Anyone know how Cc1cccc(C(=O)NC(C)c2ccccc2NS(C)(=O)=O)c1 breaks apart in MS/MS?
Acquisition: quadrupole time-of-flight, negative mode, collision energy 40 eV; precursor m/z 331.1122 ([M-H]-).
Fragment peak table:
196.043 100 C9H10NO2S-
181.020 3 C8H7NO2S-
170.028 8 C7H8NO2S-
134.061 93 C8H8NO-
118.066 19 C8H8N-
116.051 15 C8H6N-
78.986 19 CH3O2S-
76.970 9 CHO2S-
